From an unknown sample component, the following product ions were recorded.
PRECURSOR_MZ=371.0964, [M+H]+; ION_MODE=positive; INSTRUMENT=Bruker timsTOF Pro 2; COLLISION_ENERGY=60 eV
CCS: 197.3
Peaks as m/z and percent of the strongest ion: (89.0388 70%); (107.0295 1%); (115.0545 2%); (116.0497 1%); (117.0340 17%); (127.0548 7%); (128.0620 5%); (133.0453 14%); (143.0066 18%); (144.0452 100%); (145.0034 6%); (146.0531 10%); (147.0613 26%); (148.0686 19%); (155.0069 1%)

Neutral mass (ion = [M+H]+): 371.0964 - 1.0073 = 370.0891 Da.
formula_candidates=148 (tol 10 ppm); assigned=C20H16ClFN2O2; error=+1.9 ppm; rdbe=13
Main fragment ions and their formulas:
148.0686 C10H9F+, loss of C10H8ClN2O2
147.0613 C10H8F+, loss of C10H9ClN2O2
146.0531 C10H7F+, loss of C10H10ClN2O2
143.0066 C7H5ClF+, loss of C13H12N2O2
133.0453 C9H6F+, loss of C11H11ClN2O2
128.0620 C10H8+, loss of C10H9ClFN2O2
89.0388 C7H5+, loss of C13H12ClFN2O2
Substructure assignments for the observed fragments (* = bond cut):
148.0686 *c1cc(C2CC(*)C2)ccc1F
147.0613 *c1cc(C2CC(*)C2)ccc1F
146.0531 *c1cc(C2CC(*)C2)ccc1F
143.0066 *C(*)c1ccc(F)c(Cl)c1
The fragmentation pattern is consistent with O=C(NC1CC(c2ccc(F)c(Cl)c2)C1)c1cc2ccccc2c(=O)[nH]1, formula C20H16ClFN2O2.
